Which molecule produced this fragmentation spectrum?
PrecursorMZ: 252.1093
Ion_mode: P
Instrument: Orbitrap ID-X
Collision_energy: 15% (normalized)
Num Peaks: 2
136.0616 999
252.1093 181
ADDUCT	[M+H]+
FORMULA	C10H13N5O3
SMILES	Nc1ncnc2c1ncn2C1OC(CO)CC1O
NAME	Cordycepin
REPORTED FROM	Cordyceps militaris, Ophiocordyceps sinensis, Aspergillus nidulans
